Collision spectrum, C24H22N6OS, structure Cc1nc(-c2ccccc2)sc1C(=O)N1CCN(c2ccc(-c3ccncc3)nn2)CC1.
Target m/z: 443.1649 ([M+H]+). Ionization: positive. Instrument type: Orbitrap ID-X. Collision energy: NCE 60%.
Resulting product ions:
high (over 30%): 202.0322, 104.0494
mid (5 to 30%): 271.0903, 174.0373
low (up to 5%): 242.1403, 199.0979, 158.0713, 70.9949
